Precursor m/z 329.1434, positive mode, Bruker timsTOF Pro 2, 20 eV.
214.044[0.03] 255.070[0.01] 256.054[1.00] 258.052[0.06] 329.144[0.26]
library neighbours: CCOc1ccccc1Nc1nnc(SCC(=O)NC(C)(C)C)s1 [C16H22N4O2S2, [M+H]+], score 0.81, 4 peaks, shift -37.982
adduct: [M+H]+
neutral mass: 328.1358
formula: C17H20N4OS
fragments: 256.054 C13H10N3OS+; 214.044 C11H8N3S+
smiles: CCC(C)NC(=O)CSc1nnc2cc(C)c3ccccc3n12
